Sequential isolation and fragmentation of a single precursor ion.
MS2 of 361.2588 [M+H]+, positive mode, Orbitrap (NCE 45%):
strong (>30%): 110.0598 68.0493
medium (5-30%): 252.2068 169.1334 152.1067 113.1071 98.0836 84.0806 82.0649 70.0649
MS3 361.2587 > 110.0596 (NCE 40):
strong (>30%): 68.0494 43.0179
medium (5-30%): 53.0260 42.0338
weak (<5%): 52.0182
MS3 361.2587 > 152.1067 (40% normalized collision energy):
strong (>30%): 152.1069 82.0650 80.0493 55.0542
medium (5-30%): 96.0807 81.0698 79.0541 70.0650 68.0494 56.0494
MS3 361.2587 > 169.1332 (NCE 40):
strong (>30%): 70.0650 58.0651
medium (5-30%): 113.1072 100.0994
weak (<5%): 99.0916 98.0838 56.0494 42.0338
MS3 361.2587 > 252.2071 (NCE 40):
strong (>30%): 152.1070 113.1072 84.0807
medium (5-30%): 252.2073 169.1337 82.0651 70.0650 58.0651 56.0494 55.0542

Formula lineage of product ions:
C20H33N4O2+ -(C14H25N3O)-> C6H8NO+
C20H33N4O2+ -(C11H19N3O)-> C9H14NO+
C20H33N4O2+ -(C11H16N2O)-> C9H17N2O+
C20H33N4O2+ -(C6H7NO)-> C14H26N3O+
formula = C20H32N4O2
smiles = Cc1noc(C)c1CN1CCC(OCC#CCN2CCN(C)CC2)CC1
